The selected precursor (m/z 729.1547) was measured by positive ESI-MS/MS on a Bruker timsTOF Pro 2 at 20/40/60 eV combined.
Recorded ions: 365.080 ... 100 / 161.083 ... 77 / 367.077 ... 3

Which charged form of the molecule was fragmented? [2M+H]+
Candidate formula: C19H13ClN4O2
What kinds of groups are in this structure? amide; phenol; benzene ring; aryl chloride
Molecular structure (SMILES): O=C(Nc1cccc(-c2nnc[nH]2)c1)c1cc(Cl)c2ccccc2c1O
